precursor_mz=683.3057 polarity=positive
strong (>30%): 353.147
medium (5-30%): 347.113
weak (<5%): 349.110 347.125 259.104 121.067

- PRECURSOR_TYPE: [2M+Na]+
- Based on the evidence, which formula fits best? C18H22N2O4
- Assigned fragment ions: 353.147 C18H22N2NaO4+
- Candidate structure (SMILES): COc1ccccc1C(=O)NCCC(=O)N(C)Cc1ccc(C)o1
- Which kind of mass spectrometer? Bruker timsTOF Pro 2
- CE: 60 eV
- CCS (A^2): 258.9
